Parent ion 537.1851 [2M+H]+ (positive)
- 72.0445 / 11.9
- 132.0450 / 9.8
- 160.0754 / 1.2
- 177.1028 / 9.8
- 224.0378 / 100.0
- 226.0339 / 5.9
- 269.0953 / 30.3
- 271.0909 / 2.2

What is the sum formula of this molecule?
C12H16N2O3S
Deduced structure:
CN(C)C(=O)c1ccc(N2CCCS2(=O)=O)cc1
Compound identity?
4-(1,1-dioxo-1lambda6,2-thiazolidin-2-yl)-N,N-dimethylbenzamide
Instrument:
Bruker timsTOF Pro 2
Energy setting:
60 eV
Collision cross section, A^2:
212.6
